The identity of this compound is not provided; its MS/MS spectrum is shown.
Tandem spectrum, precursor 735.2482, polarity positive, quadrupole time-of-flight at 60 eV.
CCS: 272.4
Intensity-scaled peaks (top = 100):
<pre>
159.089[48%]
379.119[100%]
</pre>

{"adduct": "[2M+Na]+", "formula": "C20H21ClN2O2", "smiles": "CCN(Cc1ccccn1)C(=O)C1CC12CCOc1ccc(Cl)cc12"}
